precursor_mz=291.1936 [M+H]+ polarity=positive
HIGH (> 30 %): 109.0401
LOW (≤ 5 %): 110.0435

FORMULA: C14H22N6O
SMILES: CCC(CC)n1nc(C(=O)N(C)Cc2nnc[nH]2)cc1C
INSTRUMENT: Bruker timsTOF Pro 2
COLLISION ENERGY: 60 eV
CCS: 168.4
